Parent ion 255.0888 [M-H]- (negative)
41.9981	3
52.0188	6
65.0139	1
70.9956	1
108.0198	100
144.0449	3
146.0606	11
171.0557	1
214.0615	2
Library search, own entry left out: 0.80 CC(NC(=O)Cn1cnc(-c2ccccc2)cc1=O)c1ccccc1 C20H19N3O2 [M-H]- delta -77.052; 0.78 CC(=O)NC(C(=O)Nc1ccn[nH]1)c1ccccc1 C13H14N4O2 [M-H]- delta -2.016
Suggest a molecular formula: C13H12N4O2
Diagnostic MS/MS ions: 41.9981 = cyanate
SMILES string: c1cc2c(cc1C(=O)Nc1ccn[nH]1)CCC(=O)N2
Which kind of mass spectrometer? Orbitrap ID-X
Energy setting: 60% (normalized)
